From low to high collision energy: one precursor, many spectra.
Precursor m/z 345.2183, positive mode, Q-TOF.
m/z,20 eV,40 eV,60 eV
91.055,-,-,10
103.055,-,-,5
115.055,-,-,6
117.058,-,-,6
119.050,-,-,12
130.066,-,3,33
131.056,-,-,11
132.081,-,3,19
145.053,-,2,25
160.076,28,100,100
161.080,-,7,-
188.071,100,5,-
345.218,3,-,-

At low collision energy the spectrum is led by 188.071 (C11H10NO2+); at high energy, 160.076 (C10H10NO+) takes over.
ADDUCT: [M+H]+
FRAGMENTS: 188.071 C11H10NO2+; 160.076 C10H10NO+; 145.053 C9H7NO+; 132.081 C9H10N+; 130.066 C9H8N+; 119.050 C8H7O+; 91.055 C7H7+
FORMULA: C20H28N2O3
SMILES: CC(C)C1OCCCC1CNC(=O)CN1CCc2ccccc2C1=O
NAME: 2-(1-oxo-1,2,3,4-tetrahydroisoquinolin-2-yl)-N-{[2-(propan-2-yl)oxan-3-yl]methyl}acetamide
